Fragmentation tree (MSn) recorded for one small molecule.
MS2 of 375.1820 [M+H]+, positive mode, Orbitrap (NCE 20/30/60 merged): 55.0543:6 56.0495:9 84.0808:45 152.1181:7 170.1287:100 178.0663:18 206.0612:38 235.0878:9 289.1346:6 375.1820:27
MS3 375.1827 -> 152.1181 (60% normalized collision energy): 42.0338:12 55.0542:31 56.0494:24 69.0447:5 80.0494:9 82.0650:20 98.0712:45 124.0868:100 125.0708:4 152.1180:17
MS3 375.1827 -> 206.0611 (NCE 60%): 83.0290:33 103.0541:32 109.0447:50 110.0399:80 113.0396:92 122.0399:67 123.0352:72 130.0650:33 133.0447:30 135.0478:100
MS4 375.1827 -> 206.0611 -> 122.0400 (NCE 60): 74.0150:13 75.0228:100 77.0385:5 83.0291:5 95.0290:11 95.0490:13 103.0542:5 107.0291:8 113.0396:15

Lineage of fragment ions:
C19H24FN4O3+ -(C11H10FNO3)-> C8H14N3+
C19H24FN4O3+ -(C8H15N3O)-> C11H9FNO2+ -(C4H4O2)-> C7H5FN+
Formula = C19H23FN4O3
Smiles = O=C(C1CCN(c2ccc(F)cc2)C1=O)N1CCC(N2CCNC2=O)CC1
